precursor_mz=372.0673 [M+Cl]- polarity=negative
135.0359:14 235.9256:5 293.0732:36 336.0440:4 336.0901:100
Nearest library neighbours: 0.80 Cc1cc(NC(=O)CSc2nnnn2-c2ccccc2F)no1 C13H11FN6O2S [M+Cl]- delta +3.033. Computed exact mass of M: 337.0975. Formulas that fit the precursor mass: C17H12FN5O2 (+1.2 ppm), C16H19NO5S (-1.5 ppm), C14H13F2N5O3 (-2.2 ppm), C11H19F4NO4S (+2.4 ppm), C7H18F3N7OS2 (+3.7 ppm); 36 CHNOPSFCl formulas within 5 ppm. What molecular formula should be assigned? C17H12FN5O2. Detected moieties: amide; benzene ring; furan; aryl fluoride. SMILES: O=C(NCc1nnnn1-c1ccc(F)cc1)c1cc2ccccc2o1. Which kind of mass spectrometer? Orbitrap ID-X. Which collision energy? NCE 20%.
